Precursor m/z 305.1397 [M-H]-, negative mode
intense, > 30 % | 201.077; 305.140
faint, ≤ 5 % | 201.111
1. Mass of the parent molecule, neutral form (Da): 306.1481
2. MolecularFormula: C18H18N4O
3. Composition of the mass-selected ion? C18H17N4O-
4. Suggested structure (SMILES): O=c1nc(NCCc2ccccc2)[nH]nc1Cc1ccccc1
5. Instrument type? Orbitrap ID-X
6. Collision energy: NCE 20
